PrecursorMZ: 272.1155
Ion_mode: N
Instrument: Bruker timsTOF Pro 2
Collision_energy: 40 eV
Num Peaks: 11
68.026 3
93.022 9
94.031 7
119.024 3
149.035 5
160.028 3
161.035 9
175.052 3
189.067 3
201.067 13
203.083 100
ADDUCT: [M-H]-
NEUTRAL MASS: 273.1226
PRECURSOR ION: C13H14N5O2-
FRAGMENTS: 203.083 C11H11N2O2-, 189.067 C10H9N2O2-, 175.052 C9H7N2O2-, 161.035 C8H5N2O2-, 149.035 C7H5N2O2-, 94.031 C5H4NO-
FORMULA: C13H15N5O2
RDBE: 9
SMILES: O=C(c1cncc(O)c1)N1CCCC1Cn1ccnn1
NAME: 5-[(2S)-2-[(1H-1,2,3-triazol-1-yl)methyl]pyrrolidine-1-carbonyl]pyridin-3-ol
